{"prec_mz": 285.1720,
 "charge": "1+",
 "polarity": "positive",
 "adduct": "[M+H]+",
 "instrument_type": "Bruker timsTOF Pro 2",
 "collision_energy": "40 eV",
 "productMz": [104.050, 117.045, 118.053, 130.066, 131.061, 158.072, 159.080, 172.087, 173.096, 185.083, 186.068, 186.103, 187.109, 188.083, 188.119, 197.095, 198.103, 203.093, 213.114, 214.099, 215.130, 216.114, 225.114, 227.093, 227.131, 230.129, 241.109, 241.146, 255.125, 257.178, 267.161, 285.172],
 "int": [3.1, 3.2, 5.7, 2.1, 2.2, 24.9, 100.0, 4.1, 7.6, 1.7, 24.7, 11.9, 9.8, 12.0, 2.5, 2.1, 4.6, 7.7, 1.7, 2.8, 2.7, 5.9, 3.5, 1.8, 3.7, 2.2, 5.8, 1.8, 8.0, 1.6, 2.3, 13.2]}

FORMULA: C16H20N4O
FRAGMENTS: 186.068 C10H8N3O+; 159.080 C11H11O+; 158.072 C9H8N3+
SMILES: n1nc(C)[nH]c1-c1ccc(C(=O)NC2(C(C)C)CC2)cc1
